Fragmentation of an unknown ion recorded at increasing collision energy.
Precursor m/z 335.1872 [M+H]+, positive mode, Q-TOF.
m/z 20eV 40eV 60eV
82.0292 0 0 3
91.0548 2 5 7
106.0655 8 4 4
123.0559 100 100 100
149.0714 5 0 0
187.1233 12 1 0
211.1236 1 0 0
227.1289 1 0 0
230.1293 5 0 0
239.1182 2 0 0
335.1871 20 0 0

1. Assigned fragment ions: 123.0559 C6H7N2O+
2. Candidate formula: C20H22N4O
3. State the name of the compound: N-benzyl-1,5-dimethyl-N-[1-(pyridin-2-yl)ethyl]-1H-pyrazole-4-carboxamide
4. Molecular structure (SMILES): c1cccc(CN(C(=O)c2cnn(C)c2C)C(C)c2ccccn2)c1
